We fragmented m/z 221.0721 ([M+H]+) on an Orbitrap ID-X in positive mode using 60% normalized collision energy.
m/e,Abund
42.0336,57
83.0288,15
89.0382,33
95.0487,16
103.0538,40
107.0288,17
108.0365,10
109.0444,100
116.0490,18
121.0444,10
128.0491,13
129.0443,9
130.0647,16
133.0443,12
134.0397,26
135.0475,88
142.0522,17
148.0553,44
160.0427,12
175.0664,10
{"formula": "C11H9FN2O2", "fragments": "175.0664 C10H8FN2+; 160.0427 C9H5FN2+; 142.0522 C9H6N2+; 109.0444 C7H6F+; 107.0288 C7H4F+; 95.0487 C6H7O+", "diagnostic_ions": "109.0444 = fluorobenzyl", "smiles": "Cn1cc(-c2ccc(F)c(C(=O)O)c2)cn1"}
